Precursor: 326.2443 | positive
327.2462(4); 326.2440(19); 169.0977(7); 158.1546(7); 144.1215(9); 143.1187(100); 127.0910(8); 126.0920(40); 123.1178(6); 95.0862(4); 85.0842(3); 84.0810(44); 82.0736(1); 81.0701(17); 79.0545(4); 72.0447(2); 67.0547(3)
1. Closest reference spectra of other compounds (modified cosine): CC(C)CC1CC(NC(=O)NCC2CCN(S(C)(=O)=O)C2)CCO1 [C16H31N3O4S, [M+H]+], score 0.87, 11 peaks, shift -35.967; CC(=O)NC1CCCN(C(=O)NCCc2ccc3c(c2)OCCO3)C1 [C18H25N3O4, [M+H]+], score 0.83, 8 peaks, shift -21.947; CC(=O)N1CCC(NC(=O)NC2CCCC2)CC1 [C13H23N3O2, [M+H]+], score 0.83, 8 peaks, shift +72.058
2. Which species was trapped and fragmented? [M+H]+
3. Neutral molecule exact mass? 325.2365
4. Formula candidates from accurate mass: C10H31N9OS (-0.6 ppm), C17H31N3O3 (+1.5 ppm), C15H33F2N3S (+2.1 ppm), C12H29F2N7O (-9.7 ppm); 13 CHNOPSFCl formulas within 10 ppm
5. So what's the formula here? C17H31N3O3
6. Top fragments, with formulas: 143.1187 C7H15N2O+; 126.0920 C7H12NO+; 84.0810 C5H10N+
7. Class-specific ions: 84.0810 = tetrahydropyridinium (piperidine type)
8. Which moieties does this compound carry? amide; alcohol; urea; piperidine
9. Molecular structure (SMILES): CC(=O)N1CCC(NC(=O)NCC2(C(C)CCO)CCC2)CC1
10. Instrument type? Bruker timsTOF Pro 2
11. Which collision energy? stepped 20/40/60 eV
12. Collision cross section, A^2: 174.6
